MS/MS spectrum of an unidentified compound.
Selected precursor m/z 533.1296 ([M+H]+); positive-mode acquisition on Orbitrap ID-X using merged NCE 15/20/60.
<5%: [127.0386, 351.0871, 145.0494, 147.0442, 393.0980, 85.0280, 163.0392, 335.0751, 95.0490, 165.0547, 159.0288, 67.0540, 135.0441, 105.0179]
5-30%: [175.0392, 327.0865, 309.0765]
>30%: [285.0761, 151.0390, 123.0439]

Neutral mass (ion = [M+H]+): 533.1296 - 1.0073 = 532.1223 Da.
324 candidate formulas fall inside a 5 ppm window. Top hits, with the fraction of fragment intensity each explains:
C18H24N6O11S -0.1 ppm, 100%
C21H21ClN8O7 +0.3 ppm, 100%
C26H28O8S2 -0.4 ppm, 100%
C25H24O13 +1.2 ppm, 100%
Fragment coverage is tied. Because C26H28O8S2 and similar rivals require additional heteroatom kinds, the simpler C25H24O13 is chosen (+1.2 ppm; RDBE 14).
Top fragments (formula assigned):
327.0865 C18H15O6+, loss of C7H10O7
285.0761 C16H13O5+, loss of C9H12O8
175.0392 C10H7O3+, loss of C15H18O10
151.0390 C8H7O3+, loss of C17H18O10
123.0439 C7H7O2+, loss of C18H18O11
For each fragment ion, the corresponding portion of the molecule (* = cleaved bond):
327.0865 *C(O)C(*)Oc1ccc2c(c1)OCC1c3cc4c(cc3OC21)OCO4
285.0761 *Oc1ccc2c(c1)OCC1c3cc4c(cc3OC21)OCO4
175.0392 *CC1c2cc3c(cc2OC1*)OCO3
123.0439 *c1cc2c(cc1*)OCO2
Which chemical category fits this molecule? Isoflavonoids / Furanoisoflavonoids
The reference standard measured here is (-)-Maackiain-3-O-glucosyl-6''-O-malonate, C25H24O13, O1c2cc3c(cc2C2COc4cc(OC5OC(COC(=O)CC(=O)O)C(O)C(O)C5O)ccc4C12)OCO3.
Closely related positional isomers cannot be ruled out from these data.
